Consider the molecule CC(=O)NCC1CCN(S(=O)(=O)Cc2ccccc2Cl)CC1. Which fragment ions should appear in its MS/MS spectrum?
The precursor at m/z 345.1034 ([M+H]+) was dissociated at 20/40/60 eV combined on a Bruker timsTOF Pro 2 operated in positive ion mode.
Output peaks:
tall, 30-100%: 125.0157 [C7H6Cl+]
medium, 5-30%: 89.0386 [C7H5+] 96.0813 [C6H10N+] 155.1191 [C8H15N2O+] 281.1424
short, 0-5%: 90.0472 [C7H6+] 99.0007 185.0758 282.1416 [C14H22N2O2S+]
CCS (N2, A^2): 171.3
